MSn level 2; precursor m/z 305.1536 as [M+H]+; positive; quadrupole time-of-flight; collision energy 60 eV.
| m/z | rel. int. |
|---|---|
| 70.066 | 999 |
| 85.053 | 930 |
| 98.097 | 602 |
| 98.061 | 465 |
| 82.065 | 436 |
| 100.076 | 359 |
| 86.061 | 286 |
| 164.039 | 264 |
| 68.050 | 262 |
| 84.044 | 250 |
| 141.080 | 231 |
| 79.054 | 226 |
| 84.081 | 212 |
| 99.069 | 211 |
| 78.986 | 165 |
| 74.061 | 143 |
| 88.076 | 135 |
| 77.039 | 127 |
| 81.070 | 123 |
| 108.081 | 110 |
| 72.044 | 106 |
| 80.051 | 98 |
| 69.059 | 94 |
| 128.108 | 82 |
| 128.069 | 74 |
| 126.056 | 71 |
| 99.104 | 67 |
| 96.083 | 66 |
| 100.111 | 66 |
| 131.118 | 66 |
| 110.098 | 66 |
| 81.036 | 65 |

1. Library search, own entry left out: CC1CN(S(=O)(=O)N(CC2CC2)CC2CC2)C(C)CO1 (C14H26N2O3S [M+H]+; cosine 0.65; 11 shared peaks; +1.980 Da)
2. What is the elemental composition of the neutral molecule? C13H24N2O4S
3. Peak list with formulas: 98.097 C6H12N+; 98.061 C5H8NO+; 85.053 C4H7NO+; 82.065 C5H8N+; 70.066 C4H8N+
4. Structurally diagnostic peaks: 100.076 = methylene-morpholinium
5. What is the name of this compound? 1-(2-{[(cyclopropylmethyl)(methyl)amino]methyl}morpholin-4-yl)-2-methanesulfonylethan-1-one
6. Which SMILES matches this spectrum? CN(CC1CC1)CC1CN(C(=O)CS(C)(=O)=O)CCO1
